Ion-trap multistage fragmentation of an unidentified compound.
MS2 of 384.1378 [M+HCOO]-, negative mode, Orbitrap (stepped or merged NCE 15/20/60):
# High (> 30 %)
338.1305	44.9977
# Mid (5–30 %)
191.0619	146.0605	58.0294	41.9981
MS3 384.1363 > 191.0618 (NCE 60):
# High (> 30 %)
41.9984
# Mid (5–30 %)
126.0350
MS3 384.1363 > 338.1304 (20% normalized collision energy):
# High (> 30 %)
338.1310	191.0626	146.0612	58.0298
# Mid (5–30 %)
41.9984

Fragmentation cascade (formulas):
C20H19FN3O4- -(CH2O2)-> C19H17FN3O2-
Question: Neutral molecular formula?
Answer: C19H18FN3O2
Question: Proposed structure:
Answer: Cn1cc(C(=O)NC(CC(N)=O)c2ccccc2)c2cc(F)ccc21
